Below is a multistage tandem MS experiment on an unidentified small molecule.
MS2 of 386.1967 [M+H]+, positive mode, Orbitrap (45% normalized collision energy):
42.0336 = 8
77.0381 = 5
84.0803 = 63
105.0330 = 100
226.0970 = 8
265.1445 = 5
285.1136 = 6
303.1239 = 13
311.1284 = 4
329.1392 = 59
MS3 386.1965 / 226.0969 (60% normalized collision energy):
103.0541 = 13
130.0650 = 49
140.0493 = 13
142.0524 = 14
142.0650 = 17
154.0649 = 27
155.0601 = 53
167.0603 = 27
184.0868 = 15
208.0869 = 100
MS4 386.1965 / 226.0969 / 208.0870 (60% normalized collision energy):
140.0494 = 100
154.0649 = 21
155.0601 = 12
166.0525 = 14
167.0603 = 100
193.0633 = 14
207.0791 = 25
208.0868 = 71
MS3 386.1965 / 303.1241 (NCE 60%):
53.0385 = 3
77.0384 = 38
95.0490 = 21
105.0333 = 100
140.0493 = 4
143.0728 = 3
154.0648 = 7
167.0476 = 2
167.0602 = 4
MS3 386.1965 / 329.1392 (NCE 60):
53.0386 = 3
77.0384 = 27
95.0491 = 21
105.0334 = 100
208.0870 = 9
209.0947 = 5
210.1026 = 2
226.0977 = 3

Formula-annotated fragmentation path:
C23H24N5O+, minus C5H9N gives C18H15N4O+
C23H24N5O+, minus C3H7N gives C20H17N4O+
formula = C23H23N5O
smiles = Cc1ccc2nc(N3CCN(C)CC3)c(-c3noc(-c4ccccc4)n3)cc2c1
name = 6-methyl-2-(4-methylpiperazin-1-yl)-3-(5-phenyl-1,2,4-oxadiazol-3-yl)quinoline
